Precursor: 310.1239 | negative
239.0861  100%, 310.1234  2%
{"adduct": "[M-H]-", "formula": "C14H21N3O3S", "fragments": "239.0861 C11H15N2O2S-", "smiles": "CCNC(=O)N1CCCC(NS(=O)(=O)c2ccccc2)C1", "instrument": "Bruker timsTOF Pro 2", "collision_energy": "20 eV", "ccs": "169.8"}
